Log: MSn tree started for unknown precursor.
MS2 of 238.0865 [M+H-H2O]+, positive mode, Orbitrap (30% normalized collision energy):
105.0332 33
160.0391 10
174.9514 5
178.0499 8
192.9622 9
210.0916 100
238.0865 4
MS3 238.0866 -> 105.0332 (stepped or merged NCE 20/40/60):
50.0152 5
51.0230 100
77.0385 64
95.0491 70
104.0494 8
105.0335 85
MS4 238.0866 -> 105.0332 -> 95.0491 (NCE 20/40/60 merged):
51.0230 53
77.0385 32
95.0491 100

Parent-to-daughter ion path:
C15H12NO2+ -(C8H7NO)-> C7H5O+
{"formula": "C15H13NO3", "class": "Benzenoids > Benzene and substituted derivatives > Benzophenones", "smiles": "Nc1c(CC(=O)O)cccc1C(=O)c1ccccc1", "name": "Amfenac"}
